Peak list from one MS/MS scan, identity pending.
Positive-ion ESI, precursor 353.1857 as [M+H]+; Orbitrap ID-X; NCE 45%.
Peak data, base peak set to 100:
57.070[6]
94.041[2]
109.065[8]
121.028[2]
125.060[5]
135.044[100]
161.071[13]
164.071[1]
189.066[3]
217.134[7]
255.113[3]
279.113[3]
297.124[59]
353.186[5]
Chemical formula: C21H24N2O3
Structure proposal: COc1cccc(C(=O)Nc2ccc3c(c2)CCC(=O)N3CC(C)C)c1
